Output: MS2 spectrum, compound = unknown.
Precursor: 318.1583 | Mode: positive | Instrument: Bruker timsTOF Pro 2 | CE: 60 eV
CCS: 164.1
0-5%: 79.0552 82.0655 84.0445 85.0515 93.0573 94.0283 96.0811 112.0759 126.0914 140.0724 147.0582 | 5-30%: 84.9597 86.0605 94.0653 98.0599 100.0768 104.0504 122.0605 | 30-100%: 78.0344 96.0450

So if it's [M+H]+, the molecule itself is 318.1583 - 1.0073 = 317.1510 Da.
Accurate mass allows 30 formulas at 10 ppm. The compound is C15H19N5O3 (+7.0 ppm, 9 rings plus double bonds).
Interpreting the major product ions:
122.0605 C7H8NO+, loss of C8H12N4O2
104.0504 C7H6N+, loss of C8H14N4O3
100.0768 C5H10NO+, loss of C10H10N4O2; methylene-morpholinium
98.0599 C5H8NO+, loss of C10H12N4O2
96.0450 C5H6NO+, loss of C10H14N4O2
94.0653 C6H8N+, loss of C9H12N4O3
94.0283 C5H4NO+, loss of C10H16N4O2
86.0605 C4H8NO+, loss of C11H12N4O2
78.0344 C5H4N+, loss of C10H16N4O3
Fragments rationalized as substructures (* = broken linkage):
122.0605 *C(C)Oc1cccnc1
100.0768 *CC1CN(*)CCO1
98.0599 *CC1CN(*)CCO1
96.0450 *Oc1cccnc1
The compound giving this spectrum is 2-(pyridin-3-yloxy)-1-{2-[(1H-1,2,3-triazol-1-yl)methyl]morpholin-4-yl}propan-1-one, C15H19N5O3, SMILES CC(Oc1cccnc1)C(=O)N1CCOC(Cn2ccnn2)C1.
